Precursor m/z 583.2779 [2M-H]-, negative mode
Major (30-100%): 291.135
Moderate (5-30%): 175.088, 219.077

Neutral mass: 292.1423. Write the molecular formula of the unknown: C15H20N2O4. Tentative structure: O=C(c1cc(O)cc(O)n1)N1CCCC(OCC2CC2)C1. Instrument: Bruker timsTOF Pro 2. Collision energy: 60 eV. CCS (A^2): 232.2.
